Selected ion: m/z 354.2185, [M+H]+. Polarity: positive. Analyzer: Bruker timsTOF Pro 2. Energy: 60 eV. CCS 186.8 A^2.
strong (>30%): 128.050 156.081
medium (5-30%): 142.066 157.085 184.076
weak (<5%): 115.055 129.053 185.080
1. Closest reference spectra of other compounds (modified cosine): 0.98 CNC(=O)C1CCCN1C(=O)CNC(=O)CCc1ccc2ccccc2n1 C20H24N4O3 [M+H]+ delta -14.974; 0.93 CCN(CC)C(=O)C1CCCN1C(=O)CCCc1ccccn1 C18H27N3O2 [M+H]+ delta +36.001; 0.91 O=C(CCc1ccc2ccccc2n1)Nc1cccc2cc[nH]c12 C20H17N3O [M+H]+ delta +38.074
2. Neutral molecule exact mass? 353.2103
3. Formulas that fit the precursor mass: C21H27N3O2 (+2.5 ppm), C11H28FN9OS (-2.6 ppm), C13H31N5O4S (+4.4 ppm), C16H28ClN7 (+5.0 ppm), C14H24FN9O (+6.9 ppm); 30 CHNOPSFCl formulas within 10 ppm
4. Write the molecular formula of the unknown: C21H27N3O2
5. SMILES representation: CC(C)NC(=O)C1CCCN(C(=O)CCc2ccc3ccccc3n2)C1
6. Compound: (3R)-N-(propan-2-yl)-1-[3-(quinolin-2-yl)propanoyl]piperidine-3-carboxamide
